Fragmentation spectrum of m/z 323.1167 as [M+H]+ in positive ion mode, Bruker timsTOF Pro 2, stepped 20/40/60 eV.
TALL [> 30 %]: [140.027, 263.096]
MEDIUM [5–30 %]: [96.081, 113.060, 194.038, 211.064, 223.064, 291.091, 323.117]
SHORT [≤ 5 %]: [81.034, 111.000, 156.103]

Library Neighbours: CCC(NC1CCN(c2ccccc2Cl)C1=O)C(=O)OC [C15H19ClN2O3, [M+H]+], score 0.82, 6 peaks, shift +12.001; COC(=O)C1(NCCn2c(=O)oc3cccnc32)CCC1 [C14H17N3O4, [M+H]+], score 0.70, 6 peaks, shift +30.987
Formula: C16H19ClN2O3
Fragments: 263.096 C14H16ClN2O+, 211.064 C10H12ClN2O+, 194.038 C10H9ClNO+, 140.027 C7H7ClN+, 113.060 C6H9O2+
Smiles: COC(=O)C(NC1CCN(c2cccc(Cl)c2)C1=O)C1CC1
Name: methyl 2-{[1-(3-chlorophenyl)-2-oxopyrrolidin-3-yl]amino}-2-cyclopropylacetate
